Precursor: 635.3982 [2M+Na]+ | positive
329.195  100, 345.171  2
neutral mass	306.2056
formula	C16H26N4O2
rdbe	6
instrument	Bruker timsTOF Pro 2
collision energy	20 eV
ccs	251.5
